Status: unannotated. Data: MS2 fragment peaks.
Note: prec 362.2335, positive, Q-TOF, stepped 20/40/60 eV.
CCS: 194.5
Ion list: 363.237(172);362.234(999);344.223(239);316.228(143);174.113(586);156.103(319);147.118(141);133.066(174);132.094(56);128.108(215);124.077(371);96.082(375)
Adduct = [M+H]+
Formula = C21H31NO4
Rdbe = 7
Groups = carboxylic acid; amide; methoxy; benzene ring; piperidine
Smiles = COCC1(C(=O)O)CCCN(C(=O)CCc2ccc(C(C)(C)C)cc2)C1
Name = 1-[3-(4-tert-butylphenyl)propanoyl]-3-(methoxymethyl)piperidine-3-carboxylic acid
